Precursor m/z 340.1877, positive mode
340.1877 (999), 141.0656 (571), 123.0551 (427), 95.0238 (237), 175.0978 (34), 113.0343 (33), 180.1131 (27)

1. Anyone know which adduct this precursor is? [M+H]+
2. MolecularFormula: C17H21N7O
3. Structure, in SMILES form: CCn1ccc(C(=O)N2CCCN(c3nnc4ccccn34)CC2)n1
4. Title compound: (1-ethyl-1H-pyrazol-3-yl)(4-[1,2,4]triazolo[4,3-a]pyridin-3-yl-1,4-diazepan-1-yl)methanone
5. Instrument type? Orbitrap ID-X, MSn scans merged into one pseudo-MS2
6. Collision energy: NCE 20/40/45/60 merged
